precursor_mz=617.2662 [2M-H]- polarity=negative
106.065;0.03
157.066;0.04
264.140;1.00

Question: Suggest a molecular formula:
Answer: C19H19NO3
Question: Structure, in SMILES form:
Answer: Cc1ccccc1C1CC1C(=O)Nc1cccc(CC(=O)O)c1
Question: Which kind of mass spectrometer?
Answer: Bruker timsTOF Pro 2
Question: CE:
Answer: 40 eV
Question: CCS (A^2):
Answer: 257.5
